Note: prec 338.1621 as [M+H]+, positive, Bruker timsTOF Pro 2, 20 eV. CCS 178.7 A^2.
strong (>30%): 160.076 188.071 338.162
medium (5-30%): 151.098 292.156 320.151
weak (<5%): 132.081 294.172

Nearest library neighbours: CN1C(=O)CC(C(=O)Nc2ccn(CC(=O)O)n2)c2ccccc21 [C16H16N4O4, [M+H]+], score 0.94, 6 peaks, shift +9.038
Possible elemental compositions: C15H28FNO2S2 (+0.8 ppm), C12H24ClF4N3O (+1.2 ppm), C18H19N5O2 (+2.8 ppm), C10H23F4N5OS (-3.3 ppm), C18H27NOS2 (+4.2 ppm); 36 CHNOPSFCl formulas within 10 ppm
Neutral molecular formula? C18H19N5O2
Best-matching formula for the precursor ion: C18H20N5O2+
Key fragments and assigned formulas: 320.151 C18H18N5O+; 292.156 C17H18N5+; 188.071 C11H10NO2+; 160.076 C10H10NO+; 151.098 C7H11N4+
Substance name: N-[1-(2-cyanoethyl)-5-methyl-1H-pyrazol-3-yl]-1-methyl-2-oxo-1,2,3,4-tetrahydroquinoline-4-carboxamide
SMILES: Cc1cc(NC(=O)C2CC(=O)N(C)c3ccccc32)nn1CCC#N
